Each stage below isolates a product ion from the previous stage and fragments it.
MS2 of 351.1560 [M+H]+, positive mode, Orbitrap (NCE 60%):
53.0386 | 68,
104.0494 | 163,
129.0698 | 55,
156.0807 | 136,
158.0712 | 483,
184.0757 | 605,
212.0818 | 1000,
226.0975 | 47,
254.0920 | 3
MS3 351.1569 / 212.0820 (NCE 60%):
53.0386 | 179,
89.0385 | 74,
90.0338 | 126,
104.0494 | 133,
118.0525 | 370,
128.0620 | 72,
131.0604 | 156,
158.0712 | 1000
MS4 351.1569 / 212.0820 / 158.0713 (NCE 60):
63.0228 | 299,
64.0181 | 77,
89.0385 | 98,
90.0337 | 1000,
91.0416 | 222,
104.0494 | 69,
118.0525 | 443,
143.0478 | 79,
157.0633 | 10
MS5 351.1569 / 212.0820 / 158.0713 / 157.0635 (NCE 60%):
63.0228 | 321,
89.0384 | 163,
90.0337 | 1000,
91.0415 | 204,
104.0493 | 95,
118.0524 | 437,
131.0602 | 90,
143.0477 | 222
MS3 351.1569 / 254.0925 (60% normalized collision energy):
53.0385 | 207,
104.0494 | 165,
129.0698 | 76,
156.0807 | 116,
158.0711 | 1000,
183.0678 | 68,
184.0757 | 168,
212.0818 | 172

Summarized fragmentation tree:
C18H19N6O2+, minus C6H9N3O gives C12H10N3O+, minus C3H2O gives C9H8N3+, minus H gives C9H7N3+
C18H19N6O2+, minus C4H7N3 gives C14H12N3O2+
Chemical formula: C18H18N6O2. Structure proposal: Cc1nc2c3ccccc3[nH]n2c(=O)c1CCC(=O)Nc1cnn(C)c1. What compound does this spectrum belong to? EiM08-38283.
